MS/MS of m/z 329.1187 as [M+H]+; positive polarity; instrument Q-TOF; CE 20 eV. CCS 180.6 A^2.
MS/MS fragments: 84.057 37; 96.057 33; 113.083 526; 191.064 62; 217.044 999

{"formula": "C15H16N6OS", "smiles": "Cc1ccccc1-c1cnc(NC(=O)NCc2ncnn2C)s1"}
